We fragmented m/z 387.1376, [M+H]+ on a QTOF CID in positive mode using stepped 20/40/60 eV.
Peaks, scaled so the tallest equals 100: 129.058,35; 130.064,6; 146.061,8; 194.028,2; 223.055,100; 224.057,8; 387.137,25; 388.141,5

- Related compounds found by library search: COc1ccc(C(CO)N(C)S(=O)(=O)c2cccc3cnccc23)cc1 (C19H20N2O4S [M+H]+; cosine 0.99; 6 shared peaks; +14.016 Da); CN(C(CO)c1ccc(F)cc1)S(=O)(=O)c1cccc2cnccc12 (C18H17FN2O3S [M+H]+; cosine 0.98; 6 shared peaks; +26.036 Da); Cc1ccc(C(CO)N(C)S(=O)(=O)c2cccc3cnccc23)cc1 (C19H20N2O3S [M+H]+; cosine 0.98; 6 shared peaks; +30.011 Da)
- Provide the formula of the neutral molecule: C20H22N2O4S
- Which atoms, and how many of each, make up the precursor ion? C20H23N2O4S+
- For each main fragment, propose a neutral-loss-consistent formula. 146.061 C9H8NO+, 129.058 C9H7N+
- Substructures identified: alcohol; sulfonamide; benzene ring; pyridine
- Structure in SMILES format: CCOc1ccc(C(CO)N(C)S(=O)(=O)c2cccc3cnccc23)cc1
- Compound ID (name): N-[1-(4-ethoxyphenyl)-2-hydroxyethyl]-N-methylisoquinoline-5-sulfonamide
